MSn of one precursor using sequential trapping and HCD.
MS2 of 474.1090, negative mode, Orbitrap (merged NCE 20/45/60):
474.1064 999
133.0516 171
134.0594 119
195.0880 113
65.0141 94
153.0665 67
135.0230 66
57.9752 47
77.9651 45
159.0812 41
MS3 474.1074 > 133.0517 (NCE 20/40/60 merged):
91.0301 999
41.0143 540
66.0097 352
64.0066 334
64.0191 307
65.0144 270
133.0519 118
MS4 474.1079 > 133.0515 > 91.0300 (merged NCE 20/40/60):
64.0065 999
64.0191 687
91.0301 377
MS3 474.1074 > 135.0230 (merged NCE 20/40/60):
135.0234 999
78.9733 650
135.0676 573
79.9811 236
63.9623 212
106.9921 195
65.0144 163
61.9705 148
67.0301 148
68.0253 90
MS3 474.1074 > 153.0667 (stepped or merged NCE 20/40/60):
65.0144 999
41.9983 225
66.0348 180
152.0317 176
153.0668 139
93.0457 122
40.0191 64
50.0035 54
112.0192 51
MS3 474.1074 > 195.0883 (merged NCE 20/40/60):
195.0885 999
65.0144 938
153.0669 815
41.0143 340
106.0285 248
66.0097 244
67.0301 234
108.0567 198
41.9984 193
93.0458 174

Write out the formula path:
C18H22F2N5O4S2- -(C15H15F2N3O2S)-> C3H7N2O2S-
adduct: [M-H]-
formula: C18H23F2N5O4S2
class: Organosulfur compounds > Thioethers > Aryl thioethers
smiles: CC(Nc1cc(NS(=O)(=O)N2CCC2)nc(SCc2cccc(F)c2F)n1)C(O)CO
